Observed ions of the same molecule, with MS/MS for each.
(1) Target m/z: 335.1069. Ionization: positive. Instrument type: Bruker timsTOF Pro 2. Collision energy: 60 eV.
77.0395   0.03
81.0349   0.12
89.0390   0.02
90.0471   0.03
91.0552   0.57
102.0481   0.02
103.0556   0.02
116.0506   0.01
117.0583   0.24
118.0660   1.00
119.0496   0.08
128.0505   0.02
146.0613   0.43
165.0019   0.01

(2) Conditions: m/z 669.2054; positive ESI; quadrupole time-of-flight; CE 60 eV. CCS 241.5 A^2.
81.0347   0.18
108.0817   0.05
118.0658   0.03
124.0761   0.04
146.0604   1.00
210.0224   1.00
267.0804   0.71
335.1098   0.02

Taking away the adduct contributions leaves 334.0996 from 335.1069 as [M+H]+, 334.0991 from 669.2054 as [2M+H]+.
formula: C16H18N2O4S
fragments: from the [2M+H]+ precursor, 210.0224 C9H8NO3S+; 146.0604 C9H8NO+; 124.0761 C7H10NO+; 108.0817 C7H10N+; 81.0347 C5H5O+
smiles: CCN(Cc1ccoc1)S(=O)(=O)c1ccc2c(c1)C(=O)NCC2
